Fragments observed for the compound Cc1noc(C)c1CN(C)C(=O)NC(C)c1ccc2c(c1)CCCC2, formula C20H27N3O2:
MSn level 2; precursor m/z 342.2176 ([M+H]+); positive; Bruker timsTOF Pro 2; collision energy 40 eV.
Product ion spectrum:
BEGIN PEAKS
159.1176/100.0 = C12H15+
131.0862/15.3 = C10H11+
130.0782/2.1 = C10H10+
117.0704/33.6 = C9H9+
110.0606/4.2 = C6H8NO+
98.0601/2.8 = C5H8NO+
91.0544/2.3 = C7H7+
END PEAKS
Collision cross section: 184.8
